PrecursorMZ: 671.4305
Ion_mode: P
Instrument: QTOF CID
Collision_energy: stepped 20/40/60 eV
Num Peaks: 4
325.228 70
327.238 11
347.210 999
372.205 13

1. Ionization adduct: [2M+Na]+
2. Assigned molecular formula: C21H28N2O
3. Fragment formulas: 347.210 C21H28N2NaO+
